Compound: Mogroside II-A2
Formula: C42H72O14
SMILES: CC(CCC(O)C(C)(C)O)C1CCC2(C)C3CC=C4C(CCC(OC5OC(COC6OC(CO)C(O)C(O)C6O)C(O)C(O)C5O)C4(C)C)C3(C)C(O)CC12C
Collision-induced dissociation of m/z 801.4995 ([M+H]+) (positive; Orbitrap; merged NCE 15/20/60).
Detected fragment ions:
85.0280=0.28 [C4H5O2+] 95.0852=0.26 [C7H11+] 119.0852=0.27 [C9H11+] 121.1008=0.20 [C9H13+] 145.0489=0.24 [C6H9O4+] 423.3618=0.81 [C30H47O+] 441.3725=1.00 [C30H49O2+] 459.3829=0.46 [C30H51O3+]
